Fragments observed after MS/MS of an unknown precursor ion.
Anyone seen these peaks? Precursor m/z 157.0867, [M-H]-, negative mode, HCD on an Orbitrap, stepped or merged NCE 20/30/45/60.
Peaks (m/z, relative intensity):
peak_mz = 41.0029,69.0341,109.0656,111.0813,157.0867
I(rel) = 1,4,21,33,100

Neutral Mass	158.0943
Precursor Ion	C8H13O3-
Fragments	111.0813 C7H11O-, 109.0656 C7H9O-, 69.0341 C4H5O-
Neutral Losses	CH2O2 (formic acid (or H2O + CO)) to 111.0813
Formula	C8H14O3
Rdbe	2
Groups	carboxylic acid, alcohol
Smiles	CC1CCC(O)(C(=O)O)CC1
